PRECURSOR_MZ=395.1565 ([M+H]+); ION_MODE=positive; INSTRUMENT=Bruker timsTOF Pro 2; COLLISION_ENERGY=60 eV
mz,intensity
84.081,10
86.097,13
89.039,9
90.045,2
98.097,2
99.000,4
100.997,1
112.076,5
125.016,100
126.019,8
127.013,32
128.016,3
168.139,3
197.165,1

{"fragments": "125.016 C7H6Cl+; 112.076 C6H10NO+; 89.039 C7H5+; 86.097 C5H12N+; 84.081 C5H10N+", "formula": "C20H27ClN2O2S", "groups": "amide, thioether, benzene ring, piperidine, aryl chloride", "smiles": "O=C(CSCc1ccc(Cl)cc1)N1CCCC(C(=O)N2CCCCC2)C1"}
